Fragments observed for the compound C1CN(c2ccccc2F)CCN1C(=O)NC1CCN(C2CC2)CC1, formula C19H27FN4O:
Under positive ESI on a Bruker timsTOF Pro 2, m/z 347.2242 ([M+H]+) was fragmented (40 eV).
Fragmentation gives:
96.081 4
122.097 8
124.113 45
138.072 9
167.119 100
181.114 14
207.094 3
